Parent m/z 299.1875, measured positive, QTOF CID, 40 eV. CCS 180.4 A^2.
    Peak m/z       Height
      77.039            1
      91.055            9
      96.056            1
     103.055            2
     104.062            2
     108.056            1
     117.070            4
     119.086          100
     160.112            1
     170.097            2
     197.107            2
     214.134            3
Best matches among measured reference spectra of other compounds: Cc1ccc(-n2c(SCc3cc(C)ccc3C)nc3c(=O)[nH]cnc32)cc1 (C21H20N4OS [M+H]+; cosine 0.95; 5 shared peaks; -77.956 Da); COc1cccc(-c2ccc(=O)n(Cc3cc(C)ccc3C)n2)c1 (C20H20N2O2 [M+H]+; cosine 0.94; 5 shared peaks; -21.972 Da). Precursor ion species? [M+H]+. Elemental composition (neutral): C17H22N4O. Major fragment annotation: 119.086 C9H11+, 117.070 C9H9+, 91.055 C7H7+. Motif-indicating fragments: 91.055 = benzyl/tropylium. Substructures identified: amide; benzene ring; pyrazole. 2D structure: Cc1ccc(C)c(CNc2cnn(CC(=O)NC3CC3)c2)c1.
